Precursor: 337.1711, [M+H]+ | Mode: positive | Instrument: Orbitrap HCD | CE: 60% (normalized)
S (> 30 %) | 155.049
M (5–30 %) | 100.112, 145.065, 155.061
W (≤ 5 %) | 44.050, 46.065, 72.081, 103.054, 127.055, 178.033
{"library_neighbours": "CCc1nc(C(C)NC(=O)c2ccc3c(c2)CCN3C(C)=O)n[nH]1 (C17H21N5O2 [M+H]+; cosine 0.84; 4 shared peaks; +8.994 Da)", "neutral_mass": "336.1638", "formula": "C21H21FN2O", "precursor_ion": "C21H22FN2O+", "fragments": "155.049 C11H7O+", "smiles": "CN(C)C(CNC(=O)c1ccc2ccccc2c1)c1ccc(F)cc1"}
